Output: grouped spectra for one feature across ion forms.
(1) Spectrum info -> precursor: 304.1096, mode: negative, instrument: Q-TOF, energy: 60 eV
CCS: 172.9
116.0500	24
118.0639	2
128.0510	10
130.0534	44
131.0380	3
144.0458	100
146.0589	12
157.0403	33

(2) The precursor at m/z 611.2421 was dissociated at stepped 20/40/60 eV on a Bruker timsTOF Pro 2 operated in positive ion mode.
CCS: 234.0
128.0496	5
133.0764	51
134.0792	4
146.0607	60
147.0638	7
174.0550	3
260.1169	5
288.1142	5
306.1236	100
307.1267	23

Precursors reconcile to 305.1169 from 304.1096 as [M-H]-, 305.1174 from 611.2421 as [2M+H]+.
FORMULA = C18H15N3O2
FRAGMENTS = from the [2M+H]+ precursor, 306.1236 C18H16N3O2+, 288.1142 C18H14N3O+, 260.1169 C17H14N3+, 146.0607 C9H8NO+, 133.0764 C8H9N2+
SMILES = O=C1CC(C(=O)Nc2ccc3[nH]ccc3c2)c2ccccc2N1
